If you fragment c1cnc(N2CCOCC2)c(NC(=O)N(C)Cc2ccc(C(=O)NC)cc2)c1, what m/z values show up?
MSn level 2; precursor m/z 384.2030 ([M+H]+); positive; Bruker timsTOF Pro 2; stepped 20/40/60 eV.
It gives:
120.056 (193),
120.081 (238),
134.072 (84),
136.051 (51),
148.076 (152),
162.067 (389),
179.118 (107),
206.093 (999),
384.204 (253)
Collision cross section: 192.3
